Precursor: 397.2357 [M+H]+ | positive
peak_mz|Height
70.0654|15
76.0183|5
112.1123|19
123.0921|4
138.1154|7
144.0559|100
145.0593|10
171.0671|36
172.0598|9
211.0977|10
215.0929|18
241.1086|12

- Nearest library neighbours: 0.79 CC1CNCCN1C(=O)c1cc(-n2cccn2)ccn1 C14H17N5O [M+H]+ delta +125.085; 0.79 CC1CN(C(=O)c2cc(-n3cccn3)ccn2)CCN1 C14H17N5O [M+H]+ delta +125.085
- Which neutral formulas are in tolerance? C21H28N6O2 (+2.6 ppm), C20H32N2O6 (+6.0 ppm), C18H34F2N2O3S (+6.6 ppm), C22H37O2PS (+8.2 ppm), C19H27F3N6 (+8.8 ppm); 58 CHNOPSFCl formulas within 10 ppm
- Predicted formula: C21H28N6O2
- SMILES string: CC(C)N1CCCC(N2CCN(C(=O)c3cc(-n4cccn4)ccn3)CC2)C1=O
- Which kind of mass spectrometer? Bruker timsTOF Pro 2
- Which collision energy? 60 eV
- Collision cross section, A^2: 201.4
